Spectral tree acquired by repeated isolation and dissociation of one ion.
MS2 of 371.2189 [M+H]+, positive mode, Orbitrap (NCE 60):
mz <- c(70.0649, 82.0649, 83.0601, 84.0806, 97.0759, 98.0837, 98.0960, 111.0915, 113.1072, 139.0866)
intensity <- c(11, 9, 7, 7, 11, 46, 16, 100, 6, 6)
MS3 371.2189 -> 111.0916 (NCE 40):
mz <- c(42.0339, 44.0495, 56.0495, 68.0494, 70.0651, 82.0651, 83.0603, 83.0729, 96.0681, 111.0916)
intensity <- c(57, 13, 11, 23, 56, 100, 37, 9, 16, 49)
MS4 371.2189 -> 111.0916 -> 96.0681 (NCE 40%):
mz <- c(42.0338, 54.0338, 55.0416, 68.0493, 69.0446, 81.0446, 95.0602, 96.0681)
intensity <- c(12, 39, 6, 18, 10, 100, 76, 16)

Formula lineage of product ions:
C19H27N6O2+ -(C13H16N4O2)-> C6H11N2+ -(CH3)-> C5H8N2+
{"formula": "C19H26N6O2", "smiles": "c1ccnc(-c2noc(CN3CCN(CC(=O)N4CCCCC4)CC3)n2)c1"}
